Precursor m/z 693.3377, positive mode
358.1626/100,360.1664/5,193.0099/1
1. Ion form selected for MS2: [2M+Na]+
2. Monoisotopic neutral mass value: 335.1733
3. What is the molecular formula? C18H25NO5
4. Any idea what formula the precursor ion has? C36H50N2NaO10+
5. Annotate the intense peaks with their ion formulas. 358.1626 C18H25NNaO5+
6. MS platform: Bruker timsTOF Pro 2
7. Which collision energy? 60 eV
8. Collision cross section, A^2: 258.1
